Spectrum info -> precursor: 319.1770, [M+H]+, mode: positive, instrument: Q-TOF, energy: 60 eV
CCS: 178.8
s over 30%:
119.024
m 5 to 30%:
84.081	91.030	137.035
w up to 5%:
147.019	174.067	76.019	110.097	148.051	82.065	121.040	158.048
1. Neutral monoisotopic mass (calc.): 318.1692
2. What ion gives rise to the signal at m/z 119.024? C6H3N2O+
3. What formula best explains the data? C16H22N4O3
4. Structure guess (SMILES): c1cc(C(N)=O)ncc1NC(=O)N1CCCC(OCC2CC2)C1
